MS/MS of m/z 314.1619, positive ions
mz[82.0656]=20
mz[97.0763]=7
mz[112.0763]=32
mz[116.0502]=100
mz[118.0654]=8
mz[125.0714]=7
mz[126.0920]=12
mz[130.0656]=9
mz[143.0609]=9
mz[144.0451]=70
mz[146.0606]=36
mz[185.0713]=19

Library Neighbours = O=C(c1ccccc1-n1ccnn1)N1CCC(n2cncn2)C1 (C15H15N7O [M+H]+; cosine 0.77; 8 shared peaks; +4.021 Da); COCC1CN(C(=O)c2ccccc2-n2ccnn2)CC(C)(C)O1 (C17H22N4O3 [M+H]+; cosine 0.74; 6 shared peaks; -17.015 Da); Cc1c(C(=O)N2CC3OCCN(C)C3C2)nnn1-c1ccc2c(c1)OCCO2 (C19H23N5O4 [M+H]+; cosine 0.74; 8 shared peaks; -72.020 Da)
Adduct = [M+H]+
Formula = C16H19N5O2
Rdbe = 10
Smiles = CN1CCOC2CN(C(=O)c3ccccc3-n3ccnn3)CC21
Instrument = Bruker timsTOF Pro 2
Collision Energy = 40 eV
Ccs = 163.7
